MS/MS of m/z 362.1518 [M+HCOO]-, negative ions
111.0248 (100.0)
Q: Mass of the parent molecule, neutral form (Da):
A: 317.1540
Q: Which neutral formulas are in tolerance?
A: C17H20FN3O2 (-1.1 ppm), C12H21ClFN7 (+1.6 ppm), C10H20FN9S (-3.3 ppm), C11H26Cl2FN5 (-4.2 ppm), C15H25FNO3P (-6.3 ppm); 30 CHNOPSFCl formulas within 10 ppm
Q: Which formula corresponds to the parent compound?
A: C17H20FN3O2
Q: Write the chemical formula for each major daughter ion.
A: 111.0248 C6H4FO-
Q: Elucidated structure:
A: CC(COc1ccc(F)cc1)NC(=O)N(C)Cc1cccnc1
Q: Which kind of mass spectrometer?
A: Bruker timsTOF Pro 2
Q: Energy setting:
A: 20/40/60 eV combined
Q: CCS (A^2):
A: 187.3
